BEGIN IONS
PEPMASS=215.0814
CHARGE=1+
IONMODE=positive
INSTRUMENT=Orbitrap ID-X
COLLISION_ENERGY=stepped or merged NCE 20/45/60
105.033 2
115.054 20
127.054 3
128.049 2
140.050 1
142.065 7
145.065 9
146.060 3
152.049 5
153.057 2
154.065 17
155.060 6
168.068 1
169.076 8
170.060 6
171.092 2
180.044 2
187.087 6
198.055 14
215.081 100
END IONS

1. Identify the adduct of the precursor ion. [M+H]+
2. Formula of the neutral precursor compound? C12H10N2O2
3. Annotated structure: n1cc(C(=O)O)cc(-c2ccccc2)c1N
